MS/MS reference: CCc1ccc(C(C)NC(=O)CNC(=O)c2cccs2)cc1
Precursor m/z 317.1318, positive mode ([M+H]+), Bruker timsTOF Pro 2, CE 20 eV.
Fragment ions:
105.070: 0.055 (C8H9+), 110.990: 0.032 (C5H3OS+), 133.102: 1.000 (C10H13+), 140.017: 0.046 (C6H6NOS+), 168.012: 0.213 (C7H6NO2S+)
185.038: 0.023
